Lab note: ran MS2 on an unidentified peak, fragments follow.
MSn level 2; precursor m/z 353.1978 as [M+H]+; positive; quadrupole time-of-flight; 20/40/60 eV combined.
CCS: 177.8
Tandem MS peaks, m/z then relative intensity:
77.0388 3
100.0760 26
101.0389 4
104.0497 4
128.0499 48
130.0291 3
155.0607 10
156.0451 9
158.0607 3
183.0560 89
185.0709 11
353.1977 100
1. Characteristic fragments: 100.0760 = methylene-morpholinium; 77.0388 = phenyl
2. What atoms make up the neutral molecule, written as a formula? C20H24N4O2
3. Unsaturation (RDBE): 11
4. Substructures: amide, tertiary amine, benzene ring, morpholine, pyrrolidine, pyrimidine
5. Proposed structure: O=C(c1cncnc1-c1ccccc1)N1CCC(CN2CCOCC2)C1
